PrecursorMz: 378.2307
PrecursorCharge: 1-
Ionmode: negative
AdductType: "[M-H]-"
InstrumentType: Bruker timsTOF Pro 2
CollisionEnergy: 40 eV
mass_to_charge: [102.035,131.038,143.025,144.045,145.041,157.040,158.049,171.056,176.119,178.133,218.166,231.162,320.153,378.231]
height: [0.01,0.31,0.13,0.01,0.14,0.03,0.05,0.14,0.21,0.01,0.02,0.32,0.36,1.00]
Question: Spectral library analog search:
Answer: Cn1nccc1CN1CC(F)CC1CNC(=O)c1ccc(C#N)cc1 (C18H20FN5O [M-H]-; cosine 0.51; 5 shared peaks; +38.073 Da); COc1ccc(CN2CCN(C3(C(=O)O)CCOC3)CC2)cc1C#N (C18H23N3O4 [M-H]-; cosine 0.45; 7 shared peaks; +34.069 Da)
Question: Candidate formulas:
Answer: C22H29N5O (+2.0 ppm), C19H33N5OS (-6.9 ppm), C16H34FN5O2S (-9.9 ppm); 25 CHNOPSFCl formulas within 10 ppm
Question: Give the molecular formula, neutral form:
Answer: C22H29N5O
Question: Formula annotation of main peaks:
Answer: 320.153 C18H18N5O-; 231.162 C13H19N4-; 176.119 C10H14N3-; 171.056 C10H7N2O-; 145.041 C8H5N2O-
Question: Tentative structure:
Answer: COc1ccc(CN2CCCC(c3n[nH]c(C4CCCCC4)n3)C2)cc1C#N
Question: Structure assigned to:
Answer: 5-{[3-(5-cyclohexyl-1H-1,2,4-triazol-3-yl)piperidin-1-yl]methyl}-2-methoxybenzonitrile
